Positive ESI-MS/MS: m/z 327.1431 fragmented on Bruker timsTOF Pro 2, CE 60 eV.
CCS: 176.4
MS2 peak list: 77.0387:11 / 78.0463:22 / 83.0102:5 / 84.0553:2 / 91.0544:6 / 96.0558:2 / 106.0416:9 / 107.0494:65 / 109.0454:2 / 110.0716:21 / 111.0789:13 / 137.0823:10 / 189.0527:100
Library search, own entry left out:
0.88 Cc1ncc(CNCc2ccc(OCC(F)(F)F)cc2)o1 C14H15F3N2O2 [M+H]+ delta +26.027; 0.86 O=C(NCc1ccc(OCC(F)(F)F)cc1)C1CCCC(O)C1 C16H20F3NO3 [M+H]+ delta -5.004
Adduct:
[M+H]+
Based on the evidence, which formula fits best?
C15H17F3N4O
Single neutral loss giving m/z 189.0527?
C6H10N4
Output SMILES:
Cc1nnc2n1CCN(Cc1ccc(OCC(F)(F)F)cc1)C2
